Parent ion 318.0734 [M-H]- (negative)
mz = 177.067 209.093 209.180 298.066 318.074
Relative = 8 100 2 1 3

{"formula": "C12H15F2N3O3S", "smiles": "COC(=O)C1CCCC(C(=O)Nc2nnc(C(F)F)s2)C1", "instrument": "Bruker timsTOF Pro 2", "collision_energy": "40 eV", "ccs": "174.0"}
